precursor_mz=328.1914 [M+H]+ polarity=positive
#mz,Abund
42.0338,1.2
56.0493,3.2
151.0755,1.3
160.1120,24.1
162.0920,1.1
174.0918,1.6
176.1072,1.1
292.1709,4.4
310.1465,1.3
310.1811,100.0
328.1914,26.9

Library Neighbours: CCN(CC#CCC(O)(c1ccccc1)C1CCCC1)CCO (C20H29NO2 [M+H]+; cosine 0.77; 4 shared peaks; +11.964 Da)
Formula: C20H25NO3
Fragments: 310.1811 C20H24NO2+; 292.1709 C20H22NO+; 160.1120 C11H14N+; 56.0493 C3H6N+
Neutral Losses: H2O (water) to 310.1811, H4O2 (two waters) to 292.1709
Groups: phenol, alcohol, tertiary amine, benzene ring, piperidine
Smiles: CC(C(O)c1ccc(O)cc1)N1CCC(O)(c2ccccc2)CC1
Name: Traxoprodil
Instrument: Orbitrap ID-X
Collision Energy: NCE 20
